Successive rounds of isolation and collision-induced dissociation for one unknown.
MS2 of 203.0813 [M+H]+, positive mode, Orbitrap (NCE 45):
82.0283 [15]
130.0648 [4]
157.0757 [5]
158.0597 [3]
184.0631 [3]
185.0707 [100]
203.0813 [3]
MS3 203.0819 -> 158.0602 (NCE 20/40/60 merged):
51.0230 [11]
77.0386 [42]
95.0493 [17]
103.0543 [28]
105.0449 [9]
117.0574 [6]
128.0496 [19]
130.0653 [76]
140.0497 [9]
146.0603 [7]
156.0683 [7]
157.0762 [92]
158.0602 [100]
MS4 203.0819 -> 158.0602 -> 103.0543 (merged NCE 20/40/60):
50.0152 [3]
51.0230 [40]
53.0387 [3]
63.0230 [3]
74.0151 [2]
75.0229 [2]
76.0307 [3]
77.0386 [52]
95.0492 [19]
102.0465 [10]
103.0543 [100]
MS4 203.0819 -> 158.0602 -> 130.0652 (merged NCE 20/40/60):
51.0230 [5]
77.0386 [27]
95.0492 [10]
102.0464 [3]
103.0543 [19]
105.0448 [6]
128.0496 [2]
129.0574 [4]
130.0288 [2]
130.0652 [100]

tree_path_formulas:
C11H11N2O2+ -(CH3NO)-> C10H8NO+ -(C2HNO)-> C8H7+
C11H11N2O2+ -(CH3NO)-> C10H8NO+ -(CO)-> C9H8N+
{"formula": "C11H10N2O2", "class": "Benzodiazines", "np_class": "Alkaloids > Anthranilic acid alkaloids", "smiles": "O=c1c2ccccc2nc2n1CCC2O", "name": "Vasicinone"}
